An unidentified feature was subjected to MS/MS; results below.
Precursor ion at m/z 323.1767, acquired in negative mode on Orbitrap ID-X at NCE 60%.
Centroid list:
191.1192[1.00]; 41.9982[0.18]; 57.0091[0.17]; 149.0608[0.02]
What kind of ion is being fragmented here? [M-H]-. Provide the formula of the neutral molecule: C20H24N2O2. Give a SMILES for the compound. c1cc(C(=O)NNC(=O)CCc2ccccc2)ccc1C(C)(C)C. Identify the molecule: 4-tert-butyl-N'-(3-phenylpropanoyl)benzohydrazide.
